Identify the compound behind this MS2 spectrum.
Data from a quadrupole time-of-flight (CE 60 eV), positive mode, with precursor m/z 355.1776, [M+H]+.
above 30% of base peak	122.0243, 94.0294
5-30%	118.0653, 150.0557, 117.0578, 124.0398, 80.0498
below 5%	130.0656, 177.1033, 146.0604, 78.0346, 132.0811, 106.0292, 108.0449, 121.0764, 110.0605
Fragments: 122.0243 C6H4NO2+; 118.0653 C8H8N+; 94.0294 C5H4NO+
Formula: C19H22N4O3
Rdbe: 11
Smiles: CCOc1ncccc1C(=O)NCC1CC(=O)N(C)C1c1cccnc1
Name: 2-ethoxy-N-{[(2R,3S)-1-methyl-5-oxo-2-(pyridin-3-yl)pyrrolidin-3-yl]methyl}pyridine-3-carboxamide
